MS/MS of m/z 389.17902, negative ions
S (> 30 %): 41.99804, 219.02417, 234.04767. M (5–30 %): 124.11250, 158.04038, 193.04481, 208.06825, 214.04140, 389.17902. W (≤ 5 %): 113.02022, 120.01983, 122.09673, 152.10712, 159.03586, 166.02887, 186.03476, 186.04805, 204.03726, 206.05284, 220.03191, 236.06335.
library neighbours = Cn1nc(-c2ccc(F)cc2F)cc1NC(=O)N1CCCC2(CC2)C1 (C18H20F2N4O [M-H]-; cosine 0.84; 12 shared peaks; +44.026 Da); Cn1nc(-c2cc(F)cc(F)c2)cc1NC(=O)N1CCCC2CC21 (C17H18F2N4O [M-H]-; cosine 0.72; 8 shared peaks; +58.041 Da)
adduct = [M-H]-
formula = C20H24F2N4O2
diagnostic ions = 41.99804 = cyanate
groups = urea, benzene ring, piperidine, pyrazole, aryl fluoride
smiles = Cn1nc(-c2ccc(F)cc2F)cc1NC(=O)N1CCCC2(CCOCC2)C1
instrument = Orbitrap ID-X
collision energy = NCE 60
